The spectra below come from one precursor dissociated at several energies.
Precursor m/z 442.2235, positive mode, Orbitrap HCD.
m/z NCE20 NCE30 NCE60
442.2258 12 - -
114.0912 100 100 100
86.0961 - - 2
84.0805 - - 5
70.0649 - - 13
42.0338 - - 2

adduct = [M+H]+
formula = C26H27N5O2
smiles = c1ccc(-c2nn3c(c2-c2ccnc4cc(OCCN5CCOCC5)ccc24)CCC3)nc1
